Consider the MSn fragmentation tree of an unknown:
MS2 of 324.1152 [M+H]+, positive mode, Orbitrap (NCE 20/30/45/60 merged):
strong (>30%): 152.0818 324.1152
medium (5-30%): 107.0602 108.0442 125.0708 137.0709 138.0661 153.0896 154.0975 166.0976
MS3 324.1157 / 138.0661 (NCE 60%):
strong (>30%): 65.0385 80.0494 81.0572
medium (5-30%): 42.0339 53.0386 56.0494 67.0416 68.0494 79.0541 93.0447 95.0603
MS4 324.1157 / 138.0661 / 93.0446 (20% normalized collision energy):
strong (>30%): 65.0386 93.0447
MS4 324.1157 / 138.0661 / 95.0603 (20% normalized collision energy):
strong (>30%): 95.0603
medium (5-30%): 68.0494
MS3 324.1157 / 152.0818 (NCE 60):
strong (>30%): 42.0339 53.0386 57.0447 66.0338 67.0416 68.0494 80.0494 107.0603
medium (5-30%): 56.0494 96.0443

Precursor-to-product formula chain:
C15H16F2N3O3+, minus C9H8F2O2 gives C6H8N3O+, minus CH3NO gives C5H5N2+
C15H16F2N3O3+, minus C9H8F2O2 gives C6H8N3O+, minus CHNO gives C5H7N2+
C15H16F2N3O3+, minus C8H6F2O2 gives C7H10N3O+
Formula: C15H15F2N3O3
Smiles: Cn1[nH]c(=O)c2c1CN(C(=O)COc1cc(F)cc(F)c1)CC2
